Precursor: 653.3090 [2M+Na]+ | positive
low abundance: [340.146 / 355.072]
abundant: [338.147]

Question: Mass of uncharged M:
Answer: 315.1583
Question: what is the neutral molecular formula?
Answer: C17H21N3O3
Question: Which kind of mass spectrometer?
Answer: Bruker timsTOF Pro 2
Question: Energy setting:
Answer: 20 eV
Question: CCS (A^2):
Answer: 235.1
